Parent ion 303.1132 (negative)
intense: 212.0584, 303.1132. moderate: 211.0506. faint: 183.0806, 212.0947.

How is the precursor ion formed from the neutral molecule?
[M-H]-
Formula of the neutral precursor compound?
C19H16N2O2
Give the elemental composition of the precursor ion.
C19H15N2O2-
Key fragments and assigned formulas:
212.0584 C12H8N2O2-; 211.0506 C12H7N2O2-
Annotation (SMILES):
O=C(Nc1cccnc1)c1ccc(OCc2ccccc2)cc1
Give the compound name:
4-(benzyloxy)-N-(pyridin-3-yl)benzamide
Which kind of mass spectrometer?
Orbitrap ID-X
Energy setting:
NCE 20%
